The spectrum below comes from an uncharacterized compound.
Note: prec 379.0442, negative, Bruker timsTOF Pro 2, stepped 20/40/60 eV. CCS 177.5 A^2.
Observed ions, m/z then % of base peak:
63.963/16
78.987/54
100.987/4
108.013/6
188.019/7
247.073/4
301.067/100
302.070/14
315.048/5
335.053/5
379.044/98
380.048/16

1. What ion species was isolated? [M-H]-
2. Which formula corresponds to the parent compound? C13H17FN2O6S2
3. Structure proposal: CS(=O)(=O)N(CC(=O)O)CC1CN(C(=O)c2ccc(F)s2)CCO1
4. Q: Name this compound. 2-(N-{[4-(5-fluorothiophene-2-carbonyl)morpholin-2-yl]methyl}methanesulfonamido)acetic acid
